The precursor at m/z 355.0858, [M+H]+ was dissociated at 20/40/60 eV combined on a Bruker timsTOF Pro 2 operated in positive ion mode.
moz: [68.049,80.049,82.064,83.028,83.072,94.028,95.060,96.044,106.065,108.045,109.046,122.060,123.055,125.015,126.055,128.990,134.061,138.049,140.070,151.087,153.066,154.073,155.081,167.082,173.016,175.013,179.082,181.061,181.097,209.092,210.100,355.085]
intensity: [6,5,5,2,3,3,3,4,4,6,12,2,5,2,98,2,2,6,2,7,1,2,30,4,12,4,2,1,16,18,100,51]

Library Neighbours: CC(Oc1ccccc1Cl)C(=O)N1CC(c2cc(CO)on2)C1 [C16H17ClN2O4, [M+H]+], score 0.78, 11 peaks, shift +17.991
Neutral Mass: 354.0783
Candidate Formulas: C8H18Cl2F2N6O3 (-0.1 ppm), C16H16ClFN2O4 (+0.7 ppm), C13H16F2O9 (+6.5 ppm), C16H17Cl2FN4 (-8.2 ppm); 125 CHNOPSFCl formulas within 10 ppm
Formula: C16H16ClFN2O4
Smiles: CC(Oc1ccc(F)cc1Cl)C(=O)N1CC(c2cc(CO)on2)C1
Name: 2-(2-chloro-4-fluorophenoxy)-1-{3-[5-(hydroxymethyl)-1,2-oxazol-3-yl]azetidin-1-yl}propan-1-one
